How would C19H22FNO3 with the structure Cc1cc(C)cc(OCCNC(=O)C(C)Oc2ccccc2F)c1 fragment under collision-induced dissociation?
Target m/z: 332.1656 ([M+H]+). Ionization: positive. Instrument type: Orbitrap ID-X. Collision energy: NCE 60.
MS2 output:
(44.049,0.03);(98.060,0.41);(99.067,1.00);(139.055,0.09)
